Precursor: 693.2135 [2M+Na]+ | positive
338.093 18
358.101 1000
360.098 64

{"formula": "C13H19F2N3O3S", "instrument": "Bruker timsTOF Pro 2", "collision_energy": "40 eV", "ccs": "253.4"}
